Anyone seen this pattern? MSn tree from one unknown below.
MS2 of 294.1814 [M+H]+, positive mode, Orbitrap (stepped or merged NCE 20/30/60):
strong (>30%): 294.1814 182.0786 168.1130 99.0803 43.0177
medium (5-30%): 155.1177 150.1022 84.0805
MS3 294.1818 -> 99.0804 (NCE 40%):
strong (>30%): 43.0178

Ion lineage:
C15H24N3O3+ -(C9H13N3O2)-> C6H11O+
{"formula": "C15H23N3O3", "smiles": "CC1CC(C)C(C(=O)Nc2cc(C3CCCOC3)[nH]n2)O1"}
